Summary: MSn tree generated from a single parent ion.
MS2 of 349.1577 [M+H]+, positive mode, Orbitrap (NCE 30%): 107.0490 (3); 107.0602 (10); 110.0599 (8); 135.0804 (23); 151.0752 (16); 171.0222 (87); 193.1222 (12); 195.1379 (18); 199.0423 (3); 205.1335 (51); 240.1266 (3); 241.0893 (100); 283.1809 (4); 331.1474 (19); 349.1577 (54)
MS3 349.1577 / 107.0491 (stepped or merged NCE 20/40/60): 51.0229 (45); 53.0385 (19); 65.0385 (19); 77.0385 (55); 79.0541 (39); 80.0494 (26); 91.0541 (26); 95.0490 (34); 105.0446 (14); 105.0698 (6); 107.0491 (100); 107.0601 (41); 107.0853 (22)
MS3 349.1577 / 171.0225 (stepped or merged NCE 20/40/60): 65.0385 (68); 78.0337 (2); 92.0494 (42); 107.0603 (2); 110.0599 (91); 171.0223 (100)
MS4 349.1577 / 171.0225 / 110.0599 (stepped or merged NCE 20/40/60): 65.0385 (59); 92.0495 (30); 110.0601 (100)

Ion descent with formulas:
C18H25N2O3S+, minus C12H18O gives C6H7N2O2S+
FORMULA: C18H24N2O3S
SMILES: CCCOc1ccc(S(=O)(=O)NCc2ccccn2)cc1C(C)C
NAME: 3-isopropyl-4-propoxy-N-(2-pyridinylmethyl)benzenesulfonamide
